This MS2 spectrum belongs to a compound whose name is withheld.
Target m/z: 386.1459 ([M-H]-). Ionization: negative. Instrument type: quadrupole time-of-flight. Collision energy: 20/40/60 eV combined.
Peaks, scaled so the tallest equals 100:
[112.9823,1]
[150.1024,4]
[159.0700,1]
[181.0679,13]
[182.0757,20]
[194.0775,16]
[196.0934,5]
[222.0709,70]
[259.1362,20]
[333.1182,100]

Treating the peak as [M-H]- leaves a neutral of 386.1459 + 1.0073 = 387.1532 Da.
formula_candidates=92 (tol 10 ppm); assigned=C19H22FN5OS; error=+0.7 ppm; rdbe=11
Observed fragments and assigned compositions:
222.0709 C10H12N3OS-, loss of C9H9FN2
182.0757 C8H12N3S-, loss of C11H9FN2O
150.1024 C8H12N3-, loss of C11H9FN2OS
Compound: N-(2-cyanoethyl)-2-{[5-(cyclopentylmethyl)-4H-1,2,4-triazol-3-yl]sulfanyl}-N-(4-fluorophenyl)acetamide. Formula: C19H22FN5OS. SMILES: [nH]1c(CC2CCCC2)nnc1SCC(=O)N(CCC#N)c1ccc(F)cc1.
